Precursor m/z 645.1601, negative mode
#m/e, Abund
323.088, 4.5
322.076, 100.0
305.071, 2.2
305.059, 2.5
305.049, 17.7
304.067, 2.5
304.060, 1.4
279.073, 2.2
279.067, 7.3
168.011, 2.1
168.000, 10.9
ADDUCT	[2M-H]-
NEUTRAL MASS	323.0837
FORMULA	C15H15ClFN3O2
FRAGMENTS	322.076 C15H14ClFN3O2-
INSTRUMENT	Bruker timsTOF Pro 2
COLLISION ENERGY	60 eV
CCS	233.5
